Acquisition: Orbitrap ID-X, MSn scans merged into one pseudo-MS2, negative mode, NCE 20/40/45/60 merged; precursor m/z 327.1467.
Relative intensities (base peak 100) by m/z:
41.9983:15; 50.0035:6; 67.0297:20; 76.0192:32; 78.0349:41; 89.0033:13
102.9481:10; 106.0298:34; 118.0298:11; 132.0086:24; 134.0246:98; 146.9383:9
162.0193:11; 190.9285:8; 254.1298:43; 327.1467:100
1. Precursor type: [M-H]-
2. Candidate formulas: C17H20N4O3 (+1.3 ppm), C12H23F3N4OS (-1.5 ppm), C15H22F2N4S (+2.0 ppm), C15H25N2O4P (-3.7 ppm), C11H21N8O2P (+4.5 ppm); 21 CHNOPSFCl formulas within 5 ppm
3. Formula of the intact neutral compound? C17H20N4O3
4. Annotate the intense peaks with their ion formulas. 254.1298 C15H16N3O-; 134.0246 C7H4NO2-; 132.0086 C7H2NO2-; 106.0298 C6H4NO-; 78.0349 C5H4N-; 76.0192 C5H2N-; 67.0297 C3H3N2-; 41.9983 CNO-
5. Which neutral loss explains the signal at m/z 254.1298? C2H3NO2
6. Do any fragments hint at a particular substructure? 41.9983 = cyanate
7. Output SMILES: O=C(Nc1ccc2c(c1)OCO2)N1CCC(Cn2cccn2)CC1
